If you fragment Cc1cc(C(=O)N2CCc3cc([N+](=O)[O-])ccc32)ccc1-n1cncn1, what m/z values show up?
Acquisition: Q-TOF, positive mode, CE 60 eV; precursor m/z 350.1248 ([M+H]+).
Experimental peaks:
strong (>30%): 159.0795 159.0557 [C9H7N2O+] 131.0610 [C8H7N2+]
medium (5-30%): 304.1302 [C18H16N4O+] 186.0662 [C10H8N3O+] 158.0715 [C9H8N3+] 118.0417 117.0573 [C8H7N+] 104.0497 [C7H6N+] 90.0462 [C7H6+] 89.0389 [C7H5+] 77.0387 [C6H5+]
weak (<5%): 132.0449 [C8H6NO+] 119.0723 118.0646 [C8H8N+] 78.0339 [C5H4N+]
